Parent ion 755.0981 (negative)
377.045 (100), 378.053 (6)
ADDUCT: [2M-H]-
FORMULA: C16H14N2O7S
FRAGMENTS: 377.045 C16H13N2O7S-
SMILES: COc1cc(S(=O)(=O)Nc2cc(C#N)ccc2O)cc(C(=O)O)c1OC
INSTRUMENT: Bruker timsTOF Pro 2
COLLISION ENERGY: 20 eV
CCS: 244.6
